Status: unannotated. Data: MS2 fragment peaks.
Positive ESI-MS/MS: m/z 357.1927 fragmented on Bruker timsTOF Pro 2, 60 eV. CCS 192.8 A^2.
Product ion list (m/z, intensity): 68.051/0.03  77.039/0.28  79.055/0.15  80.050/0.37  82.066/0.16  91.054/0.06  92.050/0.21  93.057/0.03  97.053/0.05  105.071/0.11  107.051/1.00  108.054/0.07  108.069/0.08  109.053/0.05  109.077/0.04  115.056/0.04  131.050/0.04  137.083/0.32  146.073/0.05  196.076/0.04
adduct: [M+H]+
formula: C19H24N4O3
smiles: CC=CCOc1cccc(CC(=O)N2CC(OC)C(c3c[nH]nn3)C2)c1
